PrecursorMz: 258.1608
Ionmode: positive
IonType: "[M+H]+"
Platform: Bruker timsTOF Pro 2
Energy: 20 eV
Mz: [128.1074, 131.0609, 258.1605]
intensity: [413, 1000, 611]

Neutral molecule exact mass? 257.1528
Deduce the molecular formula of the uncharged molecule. C15H19N3O
To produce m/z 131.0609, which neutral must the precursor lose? C7H13NO
Propose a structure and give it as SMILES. c1ccc2c(CN3CCOCC34CCC4)n[nH]c2c1
